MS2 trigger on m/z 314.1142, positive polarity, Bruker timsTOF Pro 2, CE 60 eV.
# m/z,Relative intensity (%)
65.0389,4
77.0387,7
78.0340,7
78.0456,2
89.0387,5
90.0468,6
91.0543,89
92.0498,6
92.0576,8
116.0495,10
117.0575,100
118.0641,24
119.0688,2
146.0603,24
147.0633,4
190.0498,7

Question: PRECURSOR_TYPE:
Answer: [M+H]+
Question: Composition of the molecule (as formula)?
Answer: C16H15N3O4
Question: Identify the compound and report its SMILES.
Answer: COc1cccnc1NC(=O)c1ccc(N2CCOC2=O)cc1
Question: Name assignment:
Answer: N-(3-methoxypyridin-2-yl)-4-(2-oxo-1,3-oxazolidin-3-yl)benzamide
